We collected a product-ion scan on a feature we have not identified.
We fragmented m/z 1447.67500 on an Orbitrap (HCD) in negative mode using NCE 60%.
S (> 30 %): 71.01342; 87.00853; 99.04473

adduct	[M-H]-
neutral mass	1448.6824
precursor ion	C69H107O32-
fragments	99.04473 C5H7O2-; 87.00853 C3H3O3-; 71.01342 C3H3O2-
formula	C69H108O32
rdbe	16
class	Terpene glycosides
np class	Terpenoids / Triterpenoids
groups	carboxylic acid; ester; alcohol; glycoside
smiles	CC=C(C)C(=O)OC1C(OC(=O)C(C)=CC)C23C(O)CC4(C)C5(C)CCC6C(C)(C)C(OC7OC(C(=O)O)C(O)C(OC8OC(CO)C(O)C(O)C8OC8OC(C)C(O)C(O)C8OC8OCC(O)C(O)C8O)C7OC7OC(CO)C(O)C(O)C7O)CCC6(C)C5CCC4(OC2O)C3CC1(C)C
main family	Primulaceae
